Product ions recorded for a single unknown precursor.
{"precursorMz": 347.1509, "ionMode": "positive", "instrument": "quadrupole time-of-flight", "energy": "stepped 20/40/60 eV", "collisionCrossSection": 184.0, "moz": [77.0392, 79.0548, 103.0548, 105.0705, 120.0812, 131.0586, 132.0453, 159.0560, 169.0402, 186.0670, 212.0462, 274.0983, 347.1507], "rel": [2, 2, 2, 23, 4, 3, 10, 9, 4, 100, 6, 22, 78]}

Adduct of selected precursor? [M+H]+. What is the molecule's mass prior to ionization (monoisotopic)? 346.1430. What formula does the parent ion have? C20H19N4O2+. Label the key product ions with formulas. 274.0983 C17H12N3O+; 186.0670 C10H8N3O+; 169.0402 C10H5N2O+; 159.0560 C9H7N2O+; 105.0705 C8H9+. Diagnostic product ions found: 77.0392 = phenyl. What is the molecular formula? C20H18N4O2. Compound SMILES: c12ncnc(NC(CC(=O)NC)c3ccccc3)c1oc1ccccc12.
